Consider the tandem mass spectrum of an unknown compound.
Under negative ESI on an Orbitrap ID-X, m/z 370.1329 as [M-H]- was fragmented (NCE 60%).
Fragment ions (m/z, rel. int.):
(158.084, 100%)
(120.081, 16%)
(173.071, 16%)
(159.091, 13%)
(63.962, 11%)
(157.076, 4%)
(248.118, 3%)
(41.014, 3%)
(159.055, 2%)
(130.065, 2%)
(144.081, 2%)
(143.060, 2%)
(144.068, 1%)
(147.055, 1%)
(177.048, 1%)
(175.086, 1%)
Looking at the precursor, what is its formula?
C18H20N5O2S-
Dominant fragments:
120.081 C8H10N-, 63.962 O2S-
m/z 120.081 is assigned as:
C8H10N-
Fragment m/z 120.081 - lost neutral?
C10H10N4O2S
Write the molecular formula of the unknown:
C18H21N5O2S
Note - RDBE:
11
What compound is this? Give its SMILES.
Cc1cccc(C)c1NS(=O)(=O)c1c(C)cc(C)c(-n2cnnn2)c1C
